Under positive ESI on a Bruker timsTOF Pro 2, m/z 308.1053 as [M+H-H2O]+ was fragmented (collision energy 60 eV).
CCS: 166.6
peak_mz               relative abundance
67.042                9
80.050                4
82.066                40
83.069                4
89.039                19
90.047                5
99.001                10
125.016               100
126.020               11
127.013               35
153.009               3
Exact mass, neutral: 325.1081. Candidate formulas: C16H20ClNO4 (+1.5 ppm), C14H22ClF2NOS (+2.2 ppm), C14H16F5NO2 (-4.7 ppm), C17H18F3NS (-8.0 ppm), C10H18F2N5O3P (-9.1 ppm); 56 CHNOPSFCl formulas within 10 ppm. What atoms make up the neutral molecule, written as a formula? C16H20ClNO4. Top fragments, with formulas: 125.016 C7H6Cl+; 89.039 C7H5+; 82.066 C5H8N+. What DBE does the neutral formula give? 7. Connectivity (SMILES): CCOC1CC(O)(CNC(=O)C2COc3ccc(Cl)cc32)C1.
